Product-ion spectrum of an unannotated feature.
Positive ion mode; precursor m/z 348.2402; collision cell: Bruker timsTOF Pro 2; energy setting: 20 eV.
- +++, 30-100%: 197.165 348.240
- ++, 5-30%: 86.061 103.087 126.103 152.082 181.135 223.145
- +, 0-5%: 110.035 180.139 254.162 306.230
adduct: [M+H]+
neutral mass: 347.2321
fragments: 223.145 C12H19N2O2+, 197.165 C11H21N2O+, 181.135 C10H17N2O+, 180.139 C11H18NO+, 152.082 C7H10N3O+, 126.103 C6H12N3+, 86.061 C4H8NO+
formula: C18H29N5O2
smiles: CC(=O)N1CCN(C(=O)Nc2ccn(C(C)C)n2)CC12CCCCC2
name: 1-acetyl-N-[1-(propan-2-yl)-1H-pyrazol-3-yl]-1,4-diazaspiro[5.5]undecane-4-carboxamide
